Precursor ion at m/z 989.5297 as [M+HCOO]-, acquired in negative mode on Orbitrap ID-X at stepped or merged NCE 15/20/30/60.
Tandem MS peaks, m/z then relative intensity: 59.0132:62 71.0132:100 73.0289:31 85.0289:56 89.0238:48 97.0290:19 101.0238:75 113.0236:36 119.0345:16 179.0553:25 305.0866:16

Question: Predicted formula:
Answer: C48H80O18
Question: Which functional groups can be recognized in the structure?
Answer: alcohol; glycoside
Question: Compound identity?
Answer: Nepasaikosaponin k
Question: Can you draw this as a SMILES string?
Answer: CC1OC(OC2C(COC3OC(CO)C(O)C(O)C3O)OC(OC3CCC4(C)C(CCC5(C)C4CC=C4C6CC(C)(C)CCC6(CO)C(O)CC45C)C3(C)CO)C(O)C2O)C(O)C(O)C1O
